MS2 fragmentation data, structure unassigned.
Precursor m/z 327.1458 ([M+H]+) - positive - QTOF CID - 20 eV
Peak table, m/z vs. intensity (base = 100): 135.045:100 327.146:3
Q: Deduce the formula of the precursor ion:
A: C17H19N4O3+
Q: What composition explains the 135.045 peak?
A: C8H7O2+
Q: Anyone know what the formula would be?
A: C17H18N4O3
Q: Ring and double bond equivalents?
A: 11
Q: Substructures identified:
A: amide, methoxy, benzene ring, piperazine
Q: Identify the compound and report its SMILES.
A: COc1ccccc1C(=O)N1CCN(C(=O)c2cnccn2)CC1
